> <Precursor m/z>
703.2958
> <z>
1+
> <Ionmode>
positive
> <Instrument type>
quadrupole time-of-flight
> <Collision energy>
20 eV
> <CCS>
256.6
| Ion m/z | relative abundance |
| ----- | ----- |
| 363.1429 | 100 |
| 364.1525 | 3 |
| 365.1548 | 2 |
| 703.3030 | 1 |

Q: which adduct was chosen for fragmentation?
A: [2M+Na]+
Q: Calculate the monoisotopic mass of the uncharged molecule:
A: 340.1535
Q: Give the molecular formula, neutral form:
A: C18H20N4O3
Q: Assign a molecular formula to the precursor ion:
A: C36H40N8NaO6+
